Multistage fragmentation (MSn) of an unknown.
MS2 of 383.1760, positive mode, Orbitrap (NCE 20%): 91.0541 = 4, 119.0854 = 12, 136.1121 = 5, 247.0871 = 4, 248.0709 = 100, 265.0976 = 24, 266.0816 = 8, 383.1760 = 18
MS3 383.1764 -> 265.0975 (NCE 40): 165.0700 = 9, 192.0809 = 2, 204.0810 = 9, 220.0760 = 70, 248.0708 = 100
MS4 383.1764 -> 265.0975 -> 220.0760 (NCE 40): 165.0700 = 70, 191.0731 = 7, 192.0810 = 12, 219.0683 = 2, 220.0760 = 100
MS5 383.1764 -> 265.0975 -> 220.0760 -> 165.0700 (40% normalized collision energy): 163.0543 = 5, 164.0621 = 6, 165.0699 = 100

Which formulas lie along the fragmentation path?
C25H23N2O2+ -(C9H10)-> C16H13N2O2+ -(CH3NO)-> C15H10NO+ -(C2HNO)-> C13H9+
Identify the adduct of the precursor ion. [M+H]+. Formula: C25H22N2O2. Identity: 3-hydroxy-2-phenyl-N-(1-phenylpropyl)quinoline-4-carboxamide. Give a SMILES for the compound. O=C(NC(CC)c1ccccc1)c1c(O)c(-c2ccccc2)nc2ccccc12.
